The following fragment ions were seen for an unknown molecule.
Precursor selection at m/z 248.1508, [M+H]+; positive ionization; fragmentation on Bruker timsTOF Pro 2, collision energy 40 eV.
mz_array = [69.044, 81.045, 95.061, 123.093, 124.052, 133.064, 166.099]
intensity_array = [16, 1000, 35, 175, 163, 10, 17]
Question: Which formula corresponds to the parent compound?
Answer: C12H17N5O
Question: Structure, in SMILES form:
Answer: CCCn1cc(CNc2nc(C3CC3)no2)cn1
Question: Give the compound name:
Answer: 3-cyclopropyl-N-[(1-propyl-1H-pyrazol-4-yl)methyl]-1,2,4-oxadiazol-5-amine
